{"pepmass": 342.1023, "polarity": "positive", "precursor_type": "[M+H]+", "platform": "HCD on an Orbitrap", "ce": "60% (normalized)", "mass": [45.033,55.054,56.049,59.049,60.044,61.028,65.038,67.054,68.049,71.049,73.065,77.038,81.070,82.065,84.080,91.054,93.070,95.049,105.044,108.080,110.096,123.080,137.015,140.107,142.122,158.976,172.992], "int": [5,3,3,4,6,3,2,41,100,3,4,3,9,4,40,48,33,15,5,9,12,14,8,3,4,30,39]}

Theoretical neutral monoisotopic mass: 341.0949. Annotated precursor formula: C17H22Cl2NO2+. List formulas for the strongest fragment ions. 172.992 C8H7Cl2+; 158.976 C7H5Cl2+; 95.049 C6H7O+; 93.070 C7H9+; 91.054 C7H7+; 84.080 C5H10N+; 68.049 C4H6N+; 67.054 C5H7+. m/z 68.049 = C4H6N+. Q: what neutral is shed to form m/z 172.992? C9H15NO2. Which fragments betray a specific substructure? 91.054 = benzyl/tropylium; 84.080 = tetrahydropyridinium (piperidine type). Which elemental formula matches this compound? C17H21Cl2NO2. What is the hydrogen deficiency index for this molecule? 7. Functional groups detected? amide; methoxy; benzene ring; piperidine; pyrrolidine; aryl chloride. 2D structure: COC1CC2CCC(C1)N2C(=O)CCc1ccc(Cl)c(Cl)c1.
